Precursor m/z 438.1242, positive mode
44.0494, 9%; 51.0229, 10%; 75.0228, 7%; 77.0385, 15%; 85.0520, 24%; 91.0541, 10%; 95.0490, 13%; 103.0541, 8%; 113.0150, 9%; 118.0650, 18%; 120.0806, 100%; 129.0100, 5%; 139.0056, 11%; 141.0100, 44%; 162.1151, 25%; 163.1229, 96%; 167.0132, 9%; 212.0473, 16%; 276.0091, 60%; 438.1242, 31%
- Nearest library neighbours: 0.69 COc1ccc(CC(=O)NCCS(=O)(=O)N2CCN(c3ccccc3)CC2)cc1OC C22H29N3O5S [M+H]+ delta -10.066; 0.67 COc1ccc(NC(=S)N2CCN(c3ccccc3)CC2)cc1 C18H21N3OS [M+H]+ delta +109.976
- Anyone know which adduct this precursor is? [M+H]+
- Anyone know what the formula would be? C20H24ClN3O4S
- What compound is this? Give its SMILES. O=C(COc1ccc(Cl)cc1)NCCS(=O)(=O)N1CCN(c2ccccc2)CC1
- Instrument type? Orbitrap ID-X, MSn scans merged into one pseudo-MS2
- Energy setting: NCE 20/30/40/60 merged
